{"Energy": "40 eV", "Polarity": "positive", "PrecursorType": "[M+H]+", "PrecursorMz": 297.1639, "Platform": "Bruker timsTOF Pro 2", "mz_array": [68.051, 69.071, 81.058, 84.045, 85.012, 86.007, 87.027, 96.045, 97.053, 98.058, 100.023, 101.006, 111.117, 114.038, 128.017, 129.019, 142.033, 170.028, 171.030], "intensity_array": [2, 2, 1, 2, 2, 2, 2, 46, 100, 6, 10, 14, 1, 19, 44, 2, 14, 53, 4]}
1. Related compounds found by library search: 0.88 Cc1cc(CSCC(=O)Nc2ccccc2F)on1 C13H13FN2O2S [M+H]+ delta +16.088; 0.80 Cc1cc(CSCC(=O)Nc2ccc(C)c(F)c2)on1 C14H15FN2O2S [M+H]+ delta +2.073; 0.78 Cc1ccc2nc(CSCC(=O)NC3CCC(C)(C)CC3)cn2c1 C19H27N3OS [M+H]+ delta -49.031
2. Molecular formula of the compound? C15H24N2O2S
3. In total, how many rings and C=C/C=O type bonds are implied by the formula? 5
4. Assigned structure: Cc1cc(CSCC(=O)NC2CCCCCCC2)on1
